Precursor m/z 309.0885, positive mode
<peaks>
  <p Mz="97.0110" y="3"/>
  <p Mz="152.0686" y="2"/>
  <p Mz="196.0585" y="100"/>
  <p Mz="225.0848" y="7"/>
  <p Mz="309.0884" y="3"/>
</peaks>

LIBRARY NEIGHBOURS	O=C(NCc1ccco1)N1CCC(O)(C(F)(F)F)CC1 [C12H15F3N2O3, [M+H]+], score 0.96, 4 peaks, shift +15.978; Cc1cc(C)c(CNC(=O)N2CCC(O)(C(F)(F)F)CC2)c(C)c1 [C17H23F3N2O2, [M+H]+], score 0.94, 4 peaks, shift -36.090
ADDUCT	[M+H]+
CANDIDATE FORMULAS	C12H15F3N2O2S (+1.9 ppm), C17H13ClN4 (-5.4 ppm), C15H14F2N2OS (+5.6 ppm), C14H13F5O2 (-7.6 ppm); 66 CHNOPSFCl formulas within 10 ppm
FORMULA	C12H15F3N2O2S
SMILES	O=C(NCc1cccs1)N1CCC(O)(C(F)(F)F)CC1
INSTRUMENT	Bruker timsTOF Pro 2
COLLISION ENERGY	20 eV
CCS	164.4
